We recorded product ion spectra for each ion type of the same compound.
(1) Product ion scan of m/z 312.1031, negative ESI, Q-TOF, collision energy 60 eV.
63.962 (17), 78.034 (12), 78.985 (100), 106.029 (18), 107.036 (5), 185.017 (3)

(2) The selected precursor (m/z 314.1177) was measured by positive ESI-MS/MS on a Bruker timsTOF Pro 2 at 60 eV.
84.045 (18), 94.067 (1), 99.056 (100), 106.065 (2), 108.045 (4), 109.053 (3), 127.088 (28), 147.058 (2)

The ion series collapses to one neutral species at 313.1104 from 312.1031 as [M-H]-; 313.1104 from 314.1177 as [M+H]+.
Molecular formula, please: C13H19N3O4S
Assign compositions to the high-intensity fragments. from the [M-H]- precursor, 106.029 C6H4NO-; 78.985 CH3O2S-; 78.034 C5H4N-; 63.962 O2S-
Compound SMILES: N(c1ccc(OCCNC(=O)N2CCC2)cc1)S(C)(=O)=O
